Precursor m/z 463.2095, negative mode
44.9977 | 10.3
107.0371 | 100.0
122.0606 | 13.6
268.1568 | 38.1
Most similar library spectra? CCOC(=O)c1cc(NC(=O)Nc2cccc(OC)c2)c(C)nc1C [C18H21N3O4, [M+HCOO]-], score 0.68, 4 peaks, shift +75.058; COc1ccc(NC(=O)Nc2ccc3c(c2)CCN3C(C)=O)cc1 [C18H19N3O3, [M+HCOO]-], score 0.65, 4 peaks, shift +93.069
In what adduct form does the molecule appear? [M+HCOO]-
Candidate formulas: C23H26N6O2 (-1.0 ppm), C22H36ClFO2S (+1.1 ppm), C14H35ClN6O4S (-3.8 ppm), C22H30F4O3 (-4.3 ppm); 63 CHNOPSFCl formulas within 5 ppm
Anyone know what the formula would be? C23H26N6O2
Product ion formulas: 268.1568 C15H18N5-, 122.0606 C7H8NO-
Groups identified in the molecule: methoxy; tertiary amine; urea; benzene ring; piperazine
Annotation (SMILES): COc1ccccc1NC(=O)Nc1cccc(-c2ccc(N3CCN(C)CC3)nn2)c1
Instrument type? Orbitrap ID-X
Collision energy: NCE 60%
